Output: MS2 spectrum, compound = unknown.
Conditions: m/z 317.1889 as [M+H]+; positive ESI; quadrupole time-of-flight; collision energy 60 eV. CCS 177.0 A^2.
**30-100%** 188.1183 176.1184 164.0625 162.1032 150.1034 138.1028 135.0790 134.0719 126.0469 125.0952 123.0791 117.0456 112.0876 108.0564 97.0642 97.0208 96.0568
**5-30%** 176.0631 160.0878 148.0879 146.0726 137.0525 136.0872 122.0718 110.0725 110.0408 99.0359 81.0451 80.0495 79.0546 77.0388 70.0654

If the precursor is [M+H]+, then M = 317.1889 - 1.0073 = 316.1816 Da.
24 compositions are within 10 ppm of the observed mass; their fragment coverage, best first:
C16H21FN6 +1.4 ppm, 100%
C13H22F2N6O -2.2 ppm, 82%
C13H25FN6S -9.2 ppm, 78%
Fragment-based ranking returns C16H21FN6; error = +1.4 ppm, RDBE = 9.
Candidate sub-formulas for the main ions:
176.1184 C10H14N3+, loss of C6H8FN3
164.0625 C8H7FN3+, loss of C8H15N3
162.1032 C9H12N3+, loss of C7H10FN3
150.1034 C8H12N3+, loss of C8H10FN3
134.0719 C7H8N3+, loss of C9H14FN3
126.0469 C5H5FN3+, loss of C11H17N3
96.0568 C4H6N3+, loss of C12H16FN3
These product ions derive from CC(C)c1n[nH]c(C2CN(c3cc(F)ncn3)CC2C2CC2)n1, molecular formula C16H21FN6.
